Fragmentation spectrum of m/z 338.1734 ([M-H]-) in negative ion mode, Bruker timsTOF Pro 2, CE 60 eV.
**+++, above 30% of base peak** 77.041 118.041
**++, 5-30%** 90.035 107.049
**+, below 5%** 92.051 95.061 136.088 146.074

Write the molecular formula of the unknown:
C17H21N7O
Compound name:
2-(1H-1,2,3-benzotriazol-1-yl)-N-(1-{5H,6H,7H,8H,9H-[1,2,4]triazolo[4,3-a]azepin-3-yl}ethyl)acetamide
SMILES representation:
C1CCCc2nnc(C(C)NC(=O)Cn3nnc4ccccc43)n2C1
